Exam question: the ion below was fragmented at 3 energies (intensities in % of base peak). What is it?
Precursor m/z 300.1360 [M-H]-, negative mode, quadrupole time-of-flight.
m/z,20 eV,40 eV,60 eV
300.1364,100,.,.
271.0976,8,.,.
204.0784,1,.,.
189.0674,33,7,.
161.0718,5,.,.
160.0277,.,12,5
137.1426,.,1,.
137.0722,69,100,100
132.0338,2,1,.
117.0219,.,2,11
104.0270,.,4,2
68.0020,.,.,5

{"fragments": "189.0674 C10H9N2O2-, 160.0277 C8H4N2O2-", "formula": "C16H19N3O3", "name": "N-[5-(4-ethoxyphenyl)-1,3,4-oxadiazol-2-yl]cyclopentanecarboxamide", "smiles": "CCOc1ccc(-c2nnc(NC(=O)C3CCCC3)o2)cc1"}
